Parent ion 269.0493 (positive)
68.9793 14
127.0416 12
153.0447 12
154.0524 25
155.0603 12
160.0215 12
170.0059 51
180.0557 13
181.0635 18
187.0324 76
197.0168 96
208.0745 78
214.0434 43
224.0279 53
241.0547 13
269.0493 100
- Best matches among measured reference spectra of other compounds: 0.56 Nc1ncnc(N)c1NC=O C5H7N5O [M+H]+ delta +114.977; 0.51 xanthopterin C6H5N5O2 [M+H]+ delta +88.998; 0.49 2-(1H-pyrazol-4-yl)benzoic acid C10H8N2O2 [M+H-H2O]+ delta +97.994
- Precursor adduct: [M+H]+
- Which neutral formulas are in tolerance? C13H8N4OS (+0.5 ppm), C9H13FO6S (+1.3 ppm), C11H10FN2O3P (+2.7 ppm), C10H6F2N4O3 (+4.6 ppm); 17 CHNOPSFCl formulas within 5 ppm
- Formula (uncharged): C13H8N4OS
- Class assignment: Organoheterocyclic compounds / Benzothiazoles
- Deduced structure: O=C1Nc2ccc3ncsc3c2C1=Cc1cnc[nH]1
- Instrument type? Orbitrap ID-X, MSn scans merged into one pseudo-MS2
- CE: merged NCE 20/40/60
